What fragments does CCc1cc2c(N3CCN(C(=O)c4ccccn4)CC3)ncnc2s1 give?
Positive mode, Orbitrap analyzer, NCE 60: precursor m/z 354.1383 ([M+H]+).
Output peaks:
Mass	relative abundance	label
206.075	30	C10H12N3S+
191.051	23	C9H9N3S+
179.064	4
175.086	11	C10H11N2O+
163.032	5	C8H7N2S+
149.071	14	C8H9N2O+
145.076	16	C9H9N2+
124.039	21
118.065	3
105.045	19	C6H5N2+
96.044	100	C5H6NO+
78.034	11	C5H4N+
51.023	2	C4H3+
44.049	3	C2H6N+
